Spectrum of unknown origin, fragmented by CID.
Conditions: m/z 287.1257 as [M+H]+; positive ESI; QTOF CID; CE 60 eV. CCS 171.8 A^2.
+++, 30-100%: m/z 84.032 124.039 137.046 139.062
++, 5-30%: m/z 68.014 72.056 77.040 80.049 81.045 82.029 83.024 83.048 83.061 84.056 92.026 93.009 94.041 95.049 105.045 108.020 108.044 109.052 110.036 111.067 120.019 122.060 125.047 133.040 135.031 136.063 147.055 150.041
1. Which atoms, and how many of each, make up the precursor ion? C13H15N6O2+
2. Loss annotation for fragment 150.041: C8H11NO
3. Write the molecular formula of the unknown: C13H14N6O2
4. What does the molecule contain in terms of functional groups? methoxy; aniline nitrogen; benzene ring; pyrazole
5. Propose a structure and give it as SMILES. CNc1n[nH]c(N)c1-c1nc(-c2ccc(OC)cc2)no1
